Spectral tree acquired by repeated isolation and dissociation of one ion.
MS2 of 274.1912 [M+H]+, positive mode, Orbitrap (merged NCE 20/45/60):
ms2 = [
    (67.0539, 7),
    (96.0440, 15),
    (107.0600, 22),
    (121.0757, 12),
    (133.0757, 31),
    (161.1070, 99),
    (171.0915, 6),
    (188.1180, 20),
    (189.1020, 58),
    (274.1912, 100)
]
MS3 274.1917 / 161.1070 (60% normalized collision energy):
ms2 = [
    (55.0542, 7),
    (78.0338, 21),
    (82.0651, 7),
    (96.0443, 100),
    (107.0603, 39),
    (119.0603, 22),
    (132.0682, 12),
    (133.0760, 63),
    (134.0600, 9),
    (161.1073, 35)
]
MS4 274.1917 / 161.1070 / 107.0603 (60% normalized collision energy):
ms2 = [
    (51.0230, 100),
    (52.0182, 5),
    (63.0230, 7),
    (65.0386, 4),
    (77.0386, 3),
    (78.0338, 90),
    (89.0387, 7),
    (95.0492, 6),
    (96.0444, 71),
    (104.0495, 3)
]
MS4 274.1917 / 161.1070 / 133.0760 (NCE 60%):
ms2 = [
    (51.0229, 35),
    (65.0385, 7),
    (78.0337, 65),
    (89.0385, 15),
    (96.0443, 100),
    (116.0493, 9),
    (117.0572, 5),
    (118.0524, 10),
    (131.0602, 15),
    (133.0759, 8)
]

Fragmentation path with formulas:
C16H24N3O+, minus C6H11NO gives C10H13N2+, minus C4H6 gives C6H7N2+
C16H24N3O+, minus C6H11NO gives C10H13N2+, minus C2H4 gives C8H9N2+
What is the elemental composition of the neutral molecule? C16H23N3O
Top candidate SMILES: O=C(NC1CCCC1)C1CCCN(c2ccccn2)C1
